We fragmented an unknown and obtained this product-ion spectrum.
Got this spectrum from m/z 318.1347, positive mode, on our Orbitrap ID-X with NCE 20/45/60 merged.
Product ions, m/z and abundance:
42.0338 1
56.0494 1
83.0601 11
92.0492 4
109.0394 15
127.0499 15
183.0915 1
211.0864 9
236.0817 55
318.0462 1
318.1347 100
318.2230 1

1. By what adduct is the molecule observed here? [M+H]+
2. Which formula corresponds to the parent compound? C18H15N5O
3. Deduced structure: Cn1ccc(C(=O)Nc2ccc(-c3nc4ccccc4[nH]3)cc2)n1
